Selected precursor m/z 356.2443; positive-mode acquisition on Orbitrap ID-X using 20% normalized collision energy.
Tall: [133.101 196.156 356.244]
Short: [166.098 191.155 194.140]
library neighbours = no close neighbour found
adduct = [M+H]+
neutral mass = 355.2372
candidate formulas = C16H34FNO6 (0.0 ppm), C20H29N5O (-0.5 ppm), C19H33NO5 (+3.2 ppm), C17H30FN5O2 (-3.7 ppm); 9 CHNOPSFCl formulas within 5 ppm
formula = C20H29N5O
smiles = Cc1ccc(C(C)(C)C(=O)N2CCC(c3nc(N(C)C)n[nH]3)CC2)cc1
